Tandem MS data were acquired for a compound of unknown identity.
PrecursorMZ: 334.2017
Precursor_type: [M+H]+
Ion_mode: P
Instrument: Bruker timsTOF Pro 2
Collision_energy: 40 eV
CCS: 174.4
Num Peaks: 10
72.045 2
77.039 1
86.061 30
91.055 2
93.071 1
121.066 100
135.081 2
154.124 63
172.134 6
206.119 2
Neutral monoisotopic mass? 333.1940. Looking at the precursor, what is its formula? C19H28NO4+. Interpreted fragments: 172.134 C9H18NO2+; 154.124 C9H16NO+; 121.066 C8H9O+; 86.061 C4H8NO+. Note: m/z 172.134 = C9H18NO2+. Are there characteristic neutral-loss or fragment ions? 121.066 = methoxybenzyl. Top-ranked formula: C19H27NO4. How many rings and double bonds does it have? 7. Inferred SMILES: COc1ccc(CCC(=O)N2CCOCC2C2CCCC2O)cc1.
